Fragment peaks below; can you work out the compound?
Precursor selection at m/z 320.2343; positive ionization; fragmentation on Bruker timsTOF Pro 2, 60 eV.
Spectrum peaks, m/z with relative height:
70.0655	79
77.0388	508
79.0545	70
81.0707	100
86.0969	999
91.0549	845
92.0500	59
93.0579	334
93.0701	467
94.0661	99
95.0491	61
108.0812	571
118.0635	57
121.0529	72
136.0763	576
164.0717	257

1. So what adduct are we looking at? [M+H]+
2. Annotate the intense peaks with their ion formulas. 136.0763 C8H10NO+; 108.0812 C7H10N+; 93.0701 C7H9+; 93.0579 C6H7N+; 86.0969 C5H12N+
3. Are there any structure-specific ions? 70.0655 = pyrrolinium (proline/pyrrolidine immonium)
4. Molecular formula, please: C18H29N3O2
5. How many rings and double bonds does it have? 6
6. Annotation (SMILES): CCN(CC)CC1CCN(C(=O)c2cc(O)nc(C(C)C)c2)C1
